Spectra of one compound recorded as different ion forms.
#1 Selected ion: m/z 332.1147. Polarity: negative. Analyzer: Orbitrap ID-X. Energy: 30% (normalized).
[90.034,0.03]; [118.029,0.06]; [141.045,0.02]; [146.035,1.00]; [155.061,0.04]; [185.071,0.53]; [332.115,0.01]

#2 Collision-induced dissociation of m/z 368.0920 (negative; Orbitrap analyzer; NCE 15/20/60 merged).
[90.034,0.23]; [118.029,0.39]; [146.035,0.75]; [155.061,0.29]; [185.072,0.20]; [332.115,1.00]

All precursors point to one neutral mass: 333.1220 from 332.1147 as [M-H]-; 333.1226 from 368.0920 as [M+Cl]-.
Formula	C18H15N5O2
Fragments	from the [M+Cl]- precursor, 332.115 C18H14N5O2-, 185.072 C11H9N2O-
Smiles	O=C(NCCn1nnc2ccccc2c1=O)c1c[nH]c2ccccc12
